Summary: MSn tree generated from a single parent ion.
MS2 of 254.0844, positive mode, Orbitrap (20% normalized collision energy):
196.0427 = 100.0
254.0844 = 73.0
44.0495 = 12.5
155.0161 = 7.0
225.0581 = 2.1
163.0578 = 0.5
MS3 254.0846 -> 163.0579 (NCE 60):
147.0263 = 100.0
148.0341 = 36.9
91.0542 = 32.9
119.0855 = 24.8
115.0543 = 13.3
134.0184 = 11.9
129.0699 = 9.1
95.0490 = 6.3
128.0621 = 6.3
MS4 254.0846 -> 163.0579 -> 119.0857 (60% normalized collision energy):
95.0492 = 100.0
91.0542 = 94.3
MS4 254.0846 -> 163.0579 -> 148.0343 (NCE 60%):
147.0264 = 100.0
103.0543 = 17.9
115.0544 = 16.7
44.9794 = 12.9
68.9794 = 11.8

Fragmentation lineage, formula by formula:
C12H16NO3S+ -(C2H5NO3)-> C10H11S+ -(CS)-> C9H11+
C12H16NO3S+ -(C2H5NO3)-> C10H11S+ -(CH3)-> C9H8S+
1. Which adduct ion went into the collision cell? [M+H]+
2. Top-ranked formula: C12H15NO3S
3. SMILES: O=C(O)c1cc2c(s1)C1(CCNCC1)OCC2
